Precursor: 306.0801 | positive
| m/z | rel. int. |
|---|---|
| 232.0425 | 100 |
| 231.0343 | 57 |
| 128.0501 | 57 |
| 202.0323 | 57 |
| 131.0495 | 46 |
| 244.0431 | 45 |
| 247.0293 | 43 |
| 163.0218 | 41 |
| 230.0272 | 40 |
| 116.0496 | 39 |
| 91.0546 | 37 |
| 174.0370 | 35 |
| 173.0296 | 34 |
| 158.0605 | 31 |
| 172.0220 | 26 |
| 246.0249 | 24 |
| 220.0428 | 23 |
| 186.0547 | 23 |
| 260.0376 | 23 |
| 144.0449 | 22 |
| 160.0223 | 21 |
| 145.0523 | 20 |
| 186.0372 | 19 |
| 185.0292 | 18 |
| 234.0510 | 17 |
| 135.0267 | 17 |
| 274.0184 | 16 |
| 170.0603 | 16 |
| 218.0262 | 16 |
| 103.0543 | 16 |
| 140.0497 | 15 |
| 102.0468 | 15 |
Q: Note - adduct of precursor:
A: [M+H]+
Q: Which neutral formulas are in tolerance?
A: C13H9F2N5O2 (+1.3 ppm), C15H15NO4S (+2.1 ppm), C16H11N5S (-2.3 ppm), C7H11F4N5O4 (-6.2 ppm), C10H13F2N5O2S (-9.8 ppm); 53 CHNOPSFCl formulas within 10 ppm
Q: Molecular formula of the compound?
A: C15H15NO4S
Q: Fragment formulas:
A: 244.0431 C13H10NO2S+, 232.0425 C12H10NO2S+, 231.0343 C12H9NO2S+, 202.0323 C11H8NOS+, 131.0495 C9H7O+
Q: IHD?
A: 9
Q: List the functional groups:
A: ester; methoxy; benzene ring; thiazole
Q: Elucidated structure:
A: COC(=O)c1cnc(C=Cc2ccc(OC)c(OC)c2)s1
Q: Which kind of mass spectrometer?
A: Bruker timsTOF Pro 2
Q: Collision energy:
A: 60 eV
Q: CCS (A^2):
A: 175.5
